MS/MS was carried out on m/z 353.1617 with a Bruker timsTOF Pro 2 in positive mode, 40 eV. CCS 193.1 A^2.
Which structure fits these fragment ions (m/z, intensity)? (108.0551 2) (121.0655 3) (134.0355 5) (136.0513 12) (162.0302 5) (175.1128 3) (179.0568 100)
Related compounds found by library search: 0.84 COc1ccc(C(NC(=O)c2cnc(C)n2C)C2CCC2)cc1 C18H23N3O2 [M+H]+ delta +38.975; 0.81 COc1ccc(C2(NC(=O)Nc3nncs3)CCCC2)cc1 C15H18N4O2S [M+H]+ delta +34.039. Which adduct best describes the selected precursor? [M+H]+. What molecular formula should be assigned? C19H20N4O3. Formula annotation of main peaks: 179.0568 C7H7N4O2+; 175.1128 C12H15O+; 162.0302 C7H4N3O2+; 136.0513 C6H6N3O+; 134.0355 C6H4N3O+. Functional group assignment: amide; methoxy; benzene ring; pyridine; imidazole. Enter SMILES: COc1ccc(C2(NC(=O)c3cnc4[nH]c(=O)[nH]c4c3)CCCC2)cc1. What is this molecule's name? N-[1-(4-methoxyphenyl)cyclopentyl]-2-oxo-1H,2H,3H-imidazo[4,5-b]pyridine-6-carboxamide.
